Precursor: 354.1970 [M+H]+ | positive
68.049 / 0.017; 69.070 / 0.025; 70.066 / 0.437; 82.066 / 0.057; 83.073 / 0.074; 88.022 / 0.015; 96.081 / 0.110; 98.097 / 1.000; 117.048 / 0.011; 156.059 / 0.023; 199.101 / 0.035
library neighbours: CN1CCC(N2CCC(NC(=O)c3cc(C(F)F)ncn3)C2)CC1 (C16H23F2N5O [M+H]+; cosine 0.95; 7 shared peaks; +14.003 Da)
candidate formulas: C13H25F6N3O (-1.3 ppm), C15H32ClN3O2S (-1.8 ppm), C16H27N5O2S (+3.3 ppm), C11H28ClN9S (+5.8 ppm), C16H24FN5O3 (+9.6 ppm); 33 CHNOPSFCl formulas within 10 ppm
formula: C16H27N5O2S
fragments: 98.097 C6H12N+; 96.081 C6H10N+; 83.073 C5H9N+; 82.066 C5H8N+; 70.066 C4H8N+
smiles: CCc1nsc(N2CCN(C(=O)COC3CCN(C)CC3)CC2)n1
instrument: Bruker timsTOF Pro 2
collision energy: 60 eV
ccs: 182.4
